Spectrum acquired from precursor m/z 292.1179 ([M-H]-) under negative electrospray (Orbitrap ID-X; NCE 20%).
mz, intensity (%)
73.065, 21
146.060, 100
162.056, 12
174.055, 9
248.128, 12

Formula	C15H19NO5
Smiles	CC(C)(C)OC(=O)N1CCc2cc(O)ccc2C1C(=O)O
